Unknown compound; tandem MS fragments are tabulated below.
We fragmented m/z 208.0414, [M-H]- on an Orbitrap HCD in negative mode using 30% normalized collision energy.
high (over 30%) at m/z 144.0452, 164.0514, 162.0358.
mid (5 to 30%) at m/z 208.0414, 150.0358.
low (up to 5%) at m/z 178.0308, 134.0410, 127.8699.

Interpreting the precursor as [M-H]- gives M = 208.0414 + 1.0073, i.e. 209.0487 Da.
The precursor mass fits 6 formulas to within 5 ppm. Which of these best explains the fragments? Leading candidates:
C7H13Cl2N3 +0.1 ppm, 0%
C10H8FNO3 -0.7 ppm, 99%
C5H9ClFN5O +3.4 ppm, 42%
C13H7NO2 +4.8 ppm, 42%
The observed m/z 134.0410 matches C8H5FN-, which is contained in C10H8FNO3 and absent from C13H7NO2.
Given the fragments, C10H8FNO3 is the most plausible formula (-0.7 ppm; RDBE 7).
Fragment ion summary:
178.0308 C9H5FNO2-, loss of formaldehyde (CH2O)
164.0514 C9H7FNO-, loss of carbon dioxide (CO2)
162.0358 C9H5FNO-, loss of formic acid (or H2O + CO) (CH2O2)
150.0358 C8H5FNO-, loss of C2H2O2
144.0452 C9H6NO-, loss of CHFO2
Parts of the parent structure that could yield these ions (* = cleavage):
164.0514 *c1cc2c(cc1F)NC(=O)CC2
162.0358 *c1cc2c(cc1F)NC(=O)CC2
144.0452 *c1cc2c(cc1*)NC(=O)CC2
It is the C10H8FNO3 compound drawn as c12cc(C(=O)O)c(F)cc1NC(=O)CC2.
